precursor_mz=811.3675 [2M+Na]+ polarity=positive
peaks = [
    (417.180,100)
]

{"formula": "C23H26N2O4", "instrument": "Bruker timsTOF Pro 2", "collision_energy": "40 eV", "ccs": "279.3"}
